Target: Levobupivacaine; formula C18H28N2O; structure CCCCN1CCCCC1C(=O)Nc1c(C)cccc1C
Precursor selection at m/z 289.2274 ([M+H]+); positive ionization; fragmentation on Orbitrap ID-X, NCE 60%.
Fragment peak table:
ms2:
- [140.1430, 100]
- [84.0804, 24]
- [98.0961, 20]
- [56.0493, 3]
- [57.0696, 3]
